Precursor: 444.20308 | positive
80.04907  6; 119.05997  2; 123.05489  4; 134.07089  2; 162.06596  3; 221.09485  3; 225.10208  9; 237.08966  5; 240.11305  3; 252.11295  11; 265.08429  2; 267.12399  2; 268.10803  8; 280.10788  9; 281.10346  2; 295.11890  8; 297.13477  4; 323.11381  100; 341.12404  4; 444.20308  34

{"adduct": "[M+H]+", "neutral_mass": "443.1957", "formula": "C25H25N5O3", "fragments": "323.11381 C17H15N4O3+, 295.11890 C16H15N4O2+, 280.10788 C16H14N3O2+, 268.10803 C15H14N3O2+, 252.11295 C15H14N3O+", "rdbe": "16", "smiles": "COc1ccc(-c2cc3nc4c(c(=O)n3[nH]2)CCN(C(=O)Nc2ccc(C)cc2C)C4)cc1", "instrument": "Orbitrap ID-X", "collision_energy": "stepped or merged NCE 20/30/60"}
